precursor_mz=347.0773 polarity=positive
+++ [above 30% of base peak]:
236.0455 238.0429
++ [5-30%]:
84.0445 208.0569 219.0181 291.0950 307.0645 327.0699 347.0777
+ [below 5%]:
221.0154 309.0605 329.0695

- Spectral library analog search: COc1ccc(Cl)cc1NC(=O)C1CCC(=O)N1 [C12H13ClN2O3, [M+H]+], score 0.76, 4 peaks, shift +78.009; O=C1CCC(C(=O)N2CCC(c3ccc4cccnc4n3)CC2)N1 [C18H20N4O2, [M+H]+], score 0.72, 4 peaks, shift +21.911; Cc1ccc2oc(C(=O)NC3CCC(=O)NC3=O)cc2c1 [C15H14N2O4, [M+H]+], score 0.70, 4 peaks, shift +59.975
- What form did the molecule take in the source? [M+H]+
- Possible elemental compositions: C15H14ClF3N2O2 (+1.3 ppm), C12H20F2O5S2 (-5.8 ppm), C10H15ClN8O2S (-7.8 ppm); 115 CHNOPSFCl formulas within 10 ppm
- Top-ranked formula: C15H14ClF3N2O2
- SMILES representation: O=C1CCC(C(=O)NC2(c3cc(C(F)(F)F)ccc3Cl)CC2)N1
- Instrument: Bruker timsTOF Pro 2
- Collision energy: 20 eV
- Collision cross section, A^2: 181.1
